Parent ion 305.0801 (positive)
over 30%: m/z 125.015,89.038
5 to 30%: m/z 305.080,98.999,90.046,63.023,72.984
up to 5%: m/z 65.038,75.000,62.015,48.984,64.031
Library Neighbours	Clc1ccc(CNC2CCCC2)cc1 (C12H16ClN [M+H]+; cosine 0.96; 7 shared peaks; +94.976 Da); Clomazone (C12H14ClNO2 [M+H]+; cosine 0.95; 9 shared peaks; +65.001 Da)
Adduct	[M+H]+
Formula	C14H13ClN4O2
Fragments	125.015 C7H6Cl+, 90.046 C7H6+, 89.038 C7H5+
Class	Imidazopyrimidines
Groups	benzene ring; imidazole; pyrimidine; aryl chloride
Smiles	Cn1c(=O)c2c(ncn2Cc2ccccc2Cl)n(C)c1=O
Instrument	Orbitrap ID-X, MSn scans merged into one pseudo-MS2
Collision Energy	NCE 20/30/40/60 merged
